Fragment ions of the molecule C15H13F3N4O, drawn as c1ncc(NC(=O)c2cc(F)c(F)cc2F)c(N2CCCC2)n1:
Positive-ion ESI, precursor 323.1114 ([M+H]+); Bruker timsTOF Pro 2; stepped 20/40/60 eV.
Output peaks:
ABUNDANT [> 30 %]: m/z 323.1122 [C15H14F3N4O+]
LESS ABUNDANT [5–30 %]: m/z 159.0058 [C7H2F3O+],135.0674,252.0381 [C11H5F3N3O+],109.0641,136.0746,121.0518
LOW ABUNDANCE [≤ 5 %]: m/z 131.0109 [C6H2F3+]
